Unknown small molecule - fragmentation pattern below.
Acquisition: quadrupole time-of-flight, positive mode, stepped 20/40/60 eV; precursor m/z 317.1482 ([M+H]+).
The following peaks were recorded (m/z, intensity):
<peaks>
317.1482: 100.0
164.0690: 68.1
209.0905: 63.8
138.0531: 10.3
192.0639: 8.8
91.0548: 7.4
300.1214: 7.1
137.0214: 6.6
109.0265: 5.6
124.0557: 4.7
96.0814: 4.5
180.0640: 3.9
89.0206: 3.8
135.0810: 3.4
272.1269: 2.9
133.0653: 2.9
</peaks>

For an [M+H]+ ion, the uncharged species has mass 317.1482 - 1.0073 = 316.1409 Da.
Formula: C15H19F3N2O2, +3.4 ppm, RDBE 6 (one of 43 candidates at 10 ppm).
Assign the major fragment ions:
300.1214 C15H17F3NO2+, loss of ammonia (H3N)
209.0905 C8H12F3N2O+, loss of C7H8O
192.0639 C8H9F3NO+, loss of C7H11NO
164.0690 C7H9F3N+, loss of C8H11NO2
138.0531 C5H7F3N+, loss of C10H13NO2
Possible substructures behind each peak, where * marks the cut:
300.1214 *C(=O)C1CN(CCOc2cccc(C)c2)CC1C(F)(F)F
209.0905 *CCN1CC(C(N)=O)C(C(F)(F)F)C1
192.0639 *CCN1CC(C(*)=O)C(C(F)(F)F)C1
164.0690 *CCN1CC(*)C(C(F)(F)F)C1
These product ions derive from Cc1cccc(OCCN2CC(C(N)=O)C(C(F)(F)F)C2)c1, molecular formula C15H19F3N2O2.
